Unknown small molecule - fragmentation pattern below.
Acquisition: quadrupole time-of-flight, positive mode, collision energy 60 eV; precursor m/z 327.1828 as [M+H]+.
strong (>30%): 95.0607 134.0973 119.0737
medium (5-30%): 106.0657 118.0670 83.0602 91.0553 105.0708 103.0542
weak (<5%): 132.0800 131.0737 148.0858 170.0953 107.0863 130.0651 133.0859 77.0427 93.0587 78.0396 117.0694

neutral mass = 326.1743
fragments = 134.0973 C9H12N+, 119.0737 C8H9N+, 118.0670 C8H8N+, 106.0657 C7H8N+, 95.0607 C5H7N2+
diagnostic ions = 91.0553 = benzyl/tropylium
formula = C18H22N4O2
rdbe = 10
smiles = CCc1ccc(N2CC(C(=O)NCCc3ncc[nH]3)CC2=O)cc1
